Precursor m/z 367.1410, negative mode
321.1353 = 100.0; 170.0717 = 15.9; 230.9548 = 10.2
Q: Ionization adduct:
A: [M+HCOO]-
Q: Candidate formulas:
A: C18H18N4O2 (-0.6 ppm), C15H22ClF3N2 (+1.4 ppm), C7H21ClF2N8O2 (-5.0 ppm); 21 CHNOPSFCl formulas within 5 ppm
Q: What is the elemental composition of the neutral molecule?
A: C18H18N4O2
Q: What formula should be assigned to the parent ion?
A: C19H19N4O4-
Q: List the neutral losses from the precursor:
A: CH2O2 (formic acid from the adduct) to 321.1353
Q: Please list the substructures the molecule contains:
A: amide; pyridine; furan; imidazole
Q: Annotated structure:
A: Cc1cc(C(=O)N2CCc3[nH]cnc3C2c2cccnc2)oc1C
Q: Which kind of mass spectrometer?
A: Orbitrap ID-X
Q: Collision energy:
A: NCE 15
